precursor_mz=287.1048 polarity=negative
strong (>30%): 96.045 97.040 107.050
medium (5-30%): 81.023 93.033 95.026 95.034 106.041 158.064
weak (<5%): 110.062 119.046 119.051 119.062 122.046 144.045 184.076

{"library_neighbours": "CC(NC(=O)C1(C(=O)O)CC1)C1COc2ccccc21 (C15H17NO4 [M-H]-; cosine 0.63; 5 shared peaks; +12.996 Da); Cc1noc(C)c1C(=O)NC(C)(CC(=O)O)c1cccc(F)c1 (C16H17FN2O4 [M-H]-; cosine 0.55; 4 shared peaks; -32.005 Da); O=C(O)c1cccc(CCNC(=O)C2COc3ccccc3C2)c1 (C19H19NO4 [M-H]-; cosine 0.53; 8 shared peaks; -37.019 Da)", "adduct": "[M-H]-", "formula": "C15H16N2O4", "fragments": "107.050 C7H7O-; 97.040 C4H5N2O-; 95.026 C4H3N2O-", "rdbe": "9", "smiles": "CC1CN(Cc2nc(C(=O)O)co2)Cc2ccccc2O1", "name": "2-[(2-methyl-2,3,4,5-tetrahydro-1,4-benzoxazepin-4-yl)methyl]-1,3-oxazole-4-carboxylic acid", "instrument": "Bruker timsTOF Pro 2", "collision_energy": "60 eV", "ccs": "176.1"}
